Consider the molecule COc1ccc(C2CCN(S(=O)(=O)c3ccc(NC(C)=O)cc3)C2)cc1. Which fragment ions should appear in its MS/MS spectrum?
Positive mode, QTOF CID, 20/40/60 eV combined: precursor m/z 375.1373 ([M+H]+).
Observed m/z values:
161.097 100 C11H13O+
198.023 61 C8H8NO3S+
134.060 48 C8H8NO+
108.045 23
375.137 15 C19H23N2O4S+
121.065 14 C8H9O+
91.054 13 C7H7+
146.073 13 C10H10O+
93.034 13 C6H5O+
227.049 12
92.050 10 C6H6N+
65.039 9 C5H5+
176.107 7 C11H14NO+
156.012 5 C6H6NO2S+
131.050 5 C9H7O+
129.070 5 C10H9+
Ion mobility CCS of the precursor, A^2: 190.6
